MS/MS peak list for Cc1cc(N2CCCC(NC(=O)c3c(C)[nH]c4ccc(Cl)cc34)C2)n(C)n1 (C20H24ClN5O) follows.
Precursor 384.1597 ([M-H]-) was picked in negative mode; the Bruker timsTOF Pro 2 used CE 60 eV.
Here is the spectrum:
<mz_array>164.028 189.023 128.050 153.045</mz_array>
<intensity_array>100 14 9 4</intensity_array>
<label>"C9H7ClN-" "C10H6ClN2-" "C9H6N-" "C10H5N2-"</label>
